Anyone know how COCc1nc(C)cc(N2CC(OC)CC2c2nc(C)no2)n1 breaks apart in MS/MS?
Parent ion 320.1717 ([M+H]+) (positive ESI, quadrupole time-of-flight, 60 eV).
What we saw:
strong (>30%): 80.0508 [C5H6N+] 81.0469 [C4H5N2+] 131.0613 133.0766 172.0875 [C10H10N3+] 173.0953 174.1031 [C10H12N3+]
